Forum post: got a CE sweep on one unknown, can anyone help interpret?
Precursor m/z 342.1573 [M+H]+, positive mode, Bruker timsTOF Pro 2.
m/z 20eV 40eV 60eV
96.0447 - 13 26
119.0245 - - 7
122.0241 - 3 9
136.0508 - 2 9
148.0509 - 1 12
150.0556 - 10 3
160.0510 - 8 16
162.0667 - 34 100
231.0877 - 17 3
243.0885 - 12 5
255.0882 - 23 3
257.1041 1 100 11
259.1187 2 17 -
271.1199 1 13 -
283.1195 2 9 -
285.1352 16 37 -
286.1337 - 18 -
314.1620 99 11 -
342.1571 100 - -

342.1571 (C17H20N5O3+) rules the low-energy spectrum, and 162.0667 (C8H8N3O+) rules the high-energy one.
FRAGMENTS: 314.1620 C16H20N5O2+; 285.1352 C15H17N4O2+; 271.1199 C14H15N4O2+; 259.1187 C13H15N4O2+; 257.1041 C13H13N4O2+; 255.0882 C13H11N4O2+; 243.0885 C12H11N4O2+; 231.0877 C11H11N4O2+
FORMULA: C17H19N5O3
SMILES: C1(c2nc(C(=O)Nc3ccc(N4CCNC(=O)C4)nc3)co2)CCC1
NAME: 2-cyclobutyl-N-[6-(3-oxopiperazin-1-yl)pyridin-3-yl]-1,3-oxazole-4-carboxamide
